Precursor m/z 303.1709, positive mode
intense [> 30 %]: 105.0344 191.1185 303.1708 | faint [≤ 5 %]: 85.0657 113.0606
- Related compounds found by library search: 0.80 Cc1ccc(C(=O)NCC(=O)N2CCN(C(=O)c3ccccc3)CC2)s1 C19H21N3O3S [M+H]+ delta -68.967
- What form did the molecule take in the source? [M+H]+
- Monoisotopic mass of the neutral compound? 302.1630
- Formula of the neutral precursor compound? C17H22N2O3
- Functional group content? amide; benzene ring; piperazine
- Canonical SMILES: O=C(c1ccccc1)N1CCN(C(=O)C2CCOCC2)CC1
- Which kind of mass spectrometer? Bruker timsTOF Pro 2
- Which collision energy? 20 eV
- Collision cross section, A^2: 172.8
